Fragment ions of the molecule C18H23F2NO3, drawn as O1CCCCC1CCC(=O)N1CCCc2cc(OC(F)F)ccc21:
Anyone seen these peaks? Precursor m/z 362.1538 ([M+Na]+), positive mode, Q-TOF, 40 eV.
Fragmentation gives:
# STRONG (above 30% of base peak)
294.146 [C17H21NNaO2+]	295.153 [C17H21F2O2+]	342.145 [C18H22FNNaO3+]
